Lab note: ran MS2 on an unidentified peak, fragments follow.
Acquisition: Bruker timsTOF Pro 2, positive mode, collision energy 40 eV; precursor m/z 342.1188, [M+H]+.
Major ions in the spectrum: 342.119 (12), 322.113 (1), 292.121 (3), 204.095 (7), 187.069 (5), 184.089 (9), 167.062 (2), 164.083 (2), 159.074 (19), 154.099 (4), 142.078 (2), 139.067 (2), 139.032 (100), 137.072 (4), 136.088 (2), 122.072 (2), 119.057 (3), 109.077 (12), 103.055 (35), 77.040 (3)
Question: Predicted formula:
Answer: C16H18ClF2N3O
Question: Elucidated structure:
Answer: Cc1nn(C(F)F)c(C)c1CC(=O)NC(C)c1ccc(Cl)cc1
